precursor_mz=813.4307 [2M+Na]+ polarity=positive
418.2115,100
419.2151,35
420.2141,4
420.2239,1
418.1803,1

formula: C23H29N3O3
rdbe: 11
instrument: Bruker timsTOF Pro 2
collision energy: 40 eV
ccs: 277.0
